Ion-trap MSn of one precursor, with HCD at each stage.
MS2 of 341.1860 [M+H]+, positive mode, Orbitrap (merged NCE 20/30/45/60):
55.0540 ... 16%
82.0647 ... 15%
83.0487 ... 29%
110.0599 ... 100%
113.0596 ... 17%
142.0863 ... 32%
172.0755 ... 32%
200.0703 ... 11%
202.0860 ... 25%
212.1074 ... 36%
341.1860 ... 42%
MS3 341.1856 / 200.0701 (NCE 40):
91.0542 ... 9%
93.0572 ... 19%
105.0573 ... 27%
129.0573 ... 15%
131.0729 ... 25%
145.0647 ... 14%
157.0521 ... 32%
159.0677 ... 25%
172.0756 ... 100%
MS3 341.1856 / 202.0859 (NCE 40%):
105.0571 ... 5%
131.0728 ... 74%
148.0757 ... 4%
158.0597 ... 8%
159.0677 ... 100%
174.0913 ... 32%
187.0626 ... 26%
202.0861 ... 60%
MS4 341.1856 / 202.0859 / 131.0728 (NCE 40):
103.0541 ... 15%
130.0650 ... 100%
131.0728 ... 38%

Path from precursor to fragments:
C20H25N2O3+, minus C8H15NO gives C12H10NO2+
C20H25N2O3+, minus C8H13NO gives C12H12NO2+, minus C3H3O2 gives C9H9N+
Question: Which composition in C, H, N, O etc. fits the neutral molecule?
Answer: C20H24N2O3
Question: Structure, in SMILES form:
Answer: COCC1(C(=O)Nc2ccc(Oc3ccc(C)cc3)cc2)CCNC1
